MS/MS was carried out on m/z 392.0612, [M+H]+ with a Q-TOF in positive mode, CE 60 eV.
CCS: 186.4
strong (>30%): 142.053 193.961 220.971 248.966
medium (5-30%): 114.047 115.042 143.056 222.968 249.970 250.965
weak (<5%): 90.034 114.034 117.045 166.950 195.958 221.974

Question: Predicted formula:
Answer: C17H18BrN3O3
Question: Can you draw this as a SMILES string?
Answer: n1cc(Br)cn1-c1ccc(C(=O)N2CCOCC23CCOC3)cc1
